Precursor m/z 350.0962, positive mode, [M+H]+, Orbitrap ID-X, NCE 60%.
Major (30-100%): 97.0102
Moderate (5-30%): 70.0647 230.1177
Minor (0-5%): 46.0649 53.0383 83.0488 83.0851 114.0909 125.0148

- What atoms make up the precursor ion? C18H21ClNO2S+
- Annotate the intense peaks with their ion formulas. 230.1177 C14H16NO2+; 97.0102 C5H5S+; 70.0647 C4H8N+
- Formula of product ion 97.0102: C5H5S+
- Loss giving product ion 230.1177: C4H5ClS
- Empirical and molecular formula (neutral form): C18H20ClNO2S
- Give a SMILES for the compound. O=C(Cc1ccccc1Cl)N(Cc1cccs1)C1CCOCC1
